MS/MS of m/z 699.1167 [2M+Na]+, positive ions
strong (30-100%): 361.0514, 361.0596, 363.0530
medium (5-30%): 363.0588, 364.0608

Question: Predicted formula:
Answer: C16H13ClF2N2O2
Question: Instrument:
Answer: Bruker timsTOF Pro 2
Question: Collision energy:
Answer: 40 eV
Question: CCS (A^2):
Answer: 278.2
